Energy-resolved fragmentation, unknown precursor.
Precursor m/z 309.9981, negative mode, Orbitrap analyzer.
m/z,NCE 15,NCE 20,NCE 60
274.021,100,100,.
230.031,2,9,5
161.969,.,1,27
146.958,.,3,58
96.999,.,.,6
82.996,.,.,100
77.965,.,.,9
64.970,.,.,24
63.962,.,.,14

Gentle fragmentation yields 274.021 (C10H12NO4S2-) as the main ion, while stronger fragmentation makes 82.996 (C4H3S-) the main ion.
adduct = [M+Cl]-
fragments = 274.021 C10H12NO4S2-, 161.969 C4H4NO2S2-, 146.958 C4H3O2S2-, 82.996 C4H3S-, 64.970 HO2S-, 63.962 O2S-
formula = C10H13NO4S2
smiles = O=C(O)C1CCN(S(=O)(=O)c2cccs2)CC1
